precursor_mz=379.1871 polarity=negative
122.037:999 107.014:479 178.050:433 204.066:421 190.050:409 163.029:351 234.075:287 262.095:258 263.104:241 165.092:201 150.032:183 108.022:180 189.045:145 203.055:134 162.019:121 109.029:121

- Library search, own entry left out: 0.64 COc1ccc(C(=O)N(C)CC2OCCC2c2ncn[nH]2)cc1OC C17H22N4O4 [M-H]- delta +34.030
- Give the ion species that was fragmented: [M-H]-
- Monoisotopic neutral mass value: 380.1947
- Elemental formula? C19H28N2O6
- Write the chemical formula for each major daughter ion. 263.104 C13H15N2O4-, 262.095 C13H14N2O4-, 234.075 C12H12NO4-, 204.066 C11H10NO3-, 190.050 C10H8NO3-, 178.050 C9H8NO3-, 122.037 C7H6O2-, 107.014 C6H3O2-
- SMILES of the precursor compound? C(=O)(O)CN(C)CC1CN(C(=O)c2ccc(OC(C)C)c(OC)c2)CCO1
- MS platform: Bruker timsTOF Pro 2
- Which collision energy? 60 eV
- CCS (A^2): 199.8
